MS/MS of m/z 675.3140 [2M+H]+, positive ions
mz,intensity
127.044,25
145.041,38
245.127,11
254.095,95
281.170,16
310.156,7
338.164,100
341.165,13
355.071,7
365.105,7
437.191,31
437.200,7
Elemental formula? C18H19N5O2. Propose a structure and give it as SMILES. CC(C)(C)c1ccc(O)c(NC(=O)c2cccc(-n3cnnn3)c2)c1. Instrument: Bruker timsTOF Pro 2. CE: stepped 20/40/60 eV. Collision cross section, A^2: 243.7.
